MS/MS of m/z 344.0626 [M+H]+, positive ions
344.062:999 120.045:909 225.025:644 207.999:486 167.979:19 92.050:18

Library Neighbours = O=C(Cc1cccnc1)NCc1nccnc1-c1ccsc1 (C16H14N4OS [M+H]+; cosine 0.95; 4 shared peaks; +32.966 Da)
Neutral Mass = 343.0546
Formula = C17H14ClN3OS
Fragments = 225.025 C10H10ClN2S+, 207.999 C10H7ClNS+, 120.045 C7H6NO+
Smiles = O=C(Cc1cccnc1)NCc1nc(-c2ccc(Cl)cc2)cs1
Instrument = Bruker timsTOF Pro 2
Collision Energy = 20 eV
Ccs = 171.4
